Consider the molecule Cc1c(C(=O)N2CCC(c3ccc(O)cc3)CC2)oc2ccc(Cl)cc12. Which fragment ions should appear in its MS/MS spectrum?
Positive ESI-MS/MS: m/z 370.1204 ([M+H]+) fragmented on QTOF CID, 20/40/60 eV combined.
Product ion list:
**above 30% of base peak** 193.0059 [C10H6ClO2+] 370.1210 [C21H21ClNO3+]
**5-30%** 137.0159 [C8H6Cl+] 107.0497 [C7H7O+] 102.0467 [C8H6+]
**below 5%** 101.0390 [C8H5+] 165.0109 [C9H6ClO+] 149.0159 [C9H6Cl+]
